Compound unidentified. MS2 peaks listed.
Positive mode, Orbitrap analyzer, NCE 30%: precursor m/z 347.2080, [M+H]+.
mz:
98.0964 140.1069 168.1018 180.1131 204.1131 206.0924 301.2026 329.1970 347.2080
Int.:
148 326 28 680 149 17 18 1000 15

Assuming [M+H]+, subtracting the adduct gives 347.2080 - 1.0073 = 346.2007 Da for the neutral.
5 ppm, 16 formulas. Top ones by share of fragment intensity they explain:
C18H26N4O3 +0.7 ppm, 100%
C11H26N10OS -1.3 ppm, 93%
C15H27FN4O4 -2.6 ppm, 93%
C13H27ClN8O +3.1 ppm, 93%
C12H27N8O2P +3.7 ppm, 93%
C18H26N4O3 accounts for m/z 301.2026 as C17H25N4O+, something the runner-up C11H26N10OS cannot do.
The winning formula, C18H26N4O3, shows a +0.7 ppm deviation and RDBE 8.
Assigned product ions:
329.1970 C18H25N4O2+, loss of water (H2O)
204.1131 C11H14N3O+, loss of C7H13NO2
180.1131 C9H14N3O+, loss of C9H13NO2
140.1069 C8H14NO+, loss of C10H13N3O2
98.0964 C6H12N+, loss of C12H15N3O3
Which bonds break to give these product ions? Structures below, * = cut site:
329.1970 *CCN(CC*)c1ccc(NC(=O)C2(NC(C)=O)CCCCC2)nc1
180.1131 *Nc1ccc(N2CCOCC2)cn1
140.1069 *C1(NC(C)=O)CCCCC1
98.0964 *NC1(*)CCCCC1
Formula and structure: C18H26N4O3; CC(=O)NC1(C(=O)Nc2ccc(N3CCOCC3)cn2)CCCCC1
